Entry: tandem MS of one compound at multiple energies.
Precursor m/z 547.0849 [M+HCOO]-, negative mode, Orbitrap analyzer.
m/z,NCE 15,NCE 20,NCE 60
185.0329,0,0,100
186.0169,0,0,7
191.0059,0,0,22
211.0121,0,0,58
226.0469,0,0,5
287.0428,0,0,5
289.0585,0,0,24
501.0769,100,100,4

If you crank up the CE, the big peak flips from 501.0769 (C24H11F6N4O2-) to 185.0329 (C8H4F3N2-).
fragments: 501.0769 C24H11F6N4O2-, 211.0121 C9H2F3N2O-, 191.0059 C9HF2N2O-, 185.0329 C8H4F3N2-
formula: C24H12F6N4O2
name: DJ-V-159
smiles: N#Cc1ccc(NC(=O)c2cccc(C(=O)Nc3ccc(C#N)c(C(F)(F)F)c3)c2)cc1C(F)(F)F
